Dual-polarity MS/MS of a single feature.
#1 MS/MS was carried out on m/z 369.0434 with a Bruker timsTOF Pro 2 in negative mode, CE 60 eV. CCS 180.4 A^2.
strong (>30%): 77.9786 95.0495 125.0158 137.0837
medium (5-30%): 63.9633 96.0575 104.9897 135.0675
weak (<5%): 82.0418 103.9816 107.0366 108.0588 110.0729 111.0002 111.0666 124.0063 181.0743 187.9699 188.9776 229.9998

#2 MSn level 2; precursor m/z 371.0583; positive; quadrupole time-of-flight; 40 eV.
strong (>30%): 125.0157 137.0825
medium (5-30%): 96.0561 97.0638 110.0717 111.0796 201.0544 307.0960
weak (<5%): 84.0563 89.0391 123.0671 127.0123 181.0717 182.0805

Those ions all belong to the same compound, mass 370.0507 from 369.0434 as [M-H]-, 370.0510 from 371.0583 as [M+H]+.
Q: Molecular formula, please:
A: C14H15ClN4O4S
Q: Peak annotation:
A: from the [M-H]- precursor, 137.0837 C6H9N4-; 135.0675 C6H7N4-; 125.0158 C7H6Cl-; 96.0575 C4H6N3-; 77.9786 CH2O2S-
Q: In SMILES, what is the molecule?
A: Cc1nnc2n1CC(C(=O)O)N(S(=O)(=O)Cc1ccc(Cl)cc1)C2
